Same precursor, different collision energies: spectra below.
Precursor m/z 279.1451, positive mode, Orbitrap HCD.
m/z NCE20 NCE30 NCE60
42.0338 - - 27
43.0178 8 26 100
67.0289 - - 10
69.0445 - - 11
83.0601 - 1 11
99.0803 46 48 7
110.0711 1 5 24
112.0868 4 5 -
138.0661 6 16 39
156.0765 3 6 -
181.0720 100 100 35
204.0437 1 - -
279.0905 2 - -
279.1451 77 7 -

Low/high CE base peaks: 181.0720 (C7H9N4O2+) / 43.0178 (C2H3O+).
1. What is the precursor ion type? [M+H]+
2. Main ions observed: 181.0720 C7H9N4O2+; 99.0803 C6H11O+; 43.0178 C2H3O+
3. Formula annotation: C13H18N4O3
4. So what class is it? Organoheterocyclic compounds > Imidazopyrimidines > Purines and purine derivatives
5. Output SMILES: n1(C)c(=O)n(CCCCC(C)=O)c(=O)c2c1ncn2C
6. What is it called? pentoxifylline
